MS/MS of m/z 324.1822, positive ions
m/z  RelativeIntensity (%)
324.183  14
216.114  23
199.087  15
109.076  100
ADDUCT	[M+H]+
FORMULA	C18H21N5O
FRAGMENTS	216.114 C12H14N3O+, 199.087 C12H11N2O+, 109.076 C6H9N2+
GROUPS	amide; benzene ring; imidazole; pyrazole
SMILES	CC(C)(NC(=O)c1ccn(CCc2ccccc2)n1)c1ncc[nH]1
INSTRUMENT	Bruker timsTOF Pro 2
COLLISION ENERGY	20 eV
CCS	181.3
